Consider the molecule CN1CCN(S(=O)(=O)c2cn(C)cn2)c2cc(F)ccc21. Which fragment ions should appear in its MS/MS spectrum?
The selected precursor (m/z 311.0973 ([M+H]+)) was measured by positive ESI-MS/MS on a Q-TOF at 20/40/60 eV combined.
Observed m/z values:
"m/z","Relative"
"247.1362","10"
"165.0829","100"
"164.0748","6"
"150.0592","33"
"149.0515","24"
"147.0232","83"
"145.0767","5"
"137.0523","4"
"124.0563","16"
"122.0406","4"
"97.0454","5"
"83.0613","75"
CCS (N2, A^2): 165.2
